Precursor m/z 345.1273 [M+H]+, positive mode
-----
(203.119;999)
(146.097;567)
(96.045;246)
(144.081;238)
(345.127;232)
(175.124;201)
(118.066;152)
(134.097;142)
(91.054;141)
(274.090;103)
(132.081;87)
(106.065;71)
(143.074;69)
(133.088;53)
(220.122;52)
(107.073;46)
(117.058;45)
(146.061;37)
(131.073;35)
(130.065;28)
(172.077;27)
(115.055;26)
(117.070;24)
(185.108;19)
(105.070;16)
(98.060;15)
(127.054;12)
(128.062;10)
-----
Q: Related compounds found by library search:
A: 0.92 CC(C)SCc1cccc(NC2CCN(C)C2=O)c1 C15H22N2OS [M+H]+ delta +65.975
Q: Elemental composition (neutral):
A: C18H20N2O3S
Q: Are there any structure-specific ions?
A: 91.054 = benzyl/tropylium
Q: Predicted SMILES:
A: CN1CCC(Nc2cccc(CS(=O)(=O)c3ccccc3)c2)C1=O
Q: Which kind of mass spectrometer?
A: Bruker timsTOF Pro 2
Q: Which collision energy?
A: 20/40/60 eV combined
Q: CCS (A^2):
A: 177.5
